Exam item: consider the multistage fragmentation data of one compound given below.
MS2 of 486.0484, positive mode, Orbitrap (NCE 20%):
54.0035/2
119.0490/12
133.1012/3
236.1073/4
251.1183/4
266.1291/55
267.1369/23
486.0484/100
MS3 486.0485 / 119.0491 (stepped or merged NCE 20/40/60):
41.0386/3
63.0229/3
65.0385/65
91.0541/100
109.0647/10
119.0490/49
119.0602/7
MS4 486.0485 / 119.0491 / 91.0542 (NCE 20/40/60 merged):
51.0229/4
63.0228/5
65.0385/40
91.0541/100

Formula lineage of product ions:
C22H21BrN3O3S+, minus C14H14BrN3O2S gives C8H7O+, minus CO gives C7H7+
1. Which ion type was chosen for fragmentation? [M+H]+
2. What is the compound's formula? C22H20BrN3O3S
3. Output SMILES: CC(=NNS(=O)(=O)c1ccc(Br)cc1)c1ccc(NC(=O)c2ccccc2C)cc1
